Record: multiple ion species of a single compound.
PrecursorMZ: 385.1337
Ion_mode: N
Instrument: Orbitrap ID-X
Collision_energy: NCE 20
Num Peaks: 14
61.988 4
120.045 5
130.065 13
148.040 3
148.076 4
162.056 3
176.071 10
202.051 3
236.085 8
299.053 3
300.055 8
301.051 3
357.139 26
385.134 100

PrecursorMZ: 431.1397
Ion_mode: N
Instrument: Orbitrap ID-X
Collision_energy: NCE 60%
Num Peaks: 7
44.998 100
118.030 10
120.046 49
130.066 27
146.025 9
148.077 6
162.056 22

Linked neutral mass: 386.1410 from 385.1337 as [M-H]-; 386.1415 from 431.1397 as [M+HCOO]-
Question: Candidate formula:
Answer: C19H22N4O3S
Question: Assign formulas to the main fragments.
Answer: from the [M+HCOO]- precursor, 162.056 C9H8NO2-, 146.025 C8H4NO2-, 130.066 C9H8N-, 120.046 C7H6NO-, 118.030 C7H4NO-
Question: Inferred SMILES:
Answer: CC1Oc2ccccc2N(CC(=O)NC2CCN(c3nccs3)CC2)C1=O
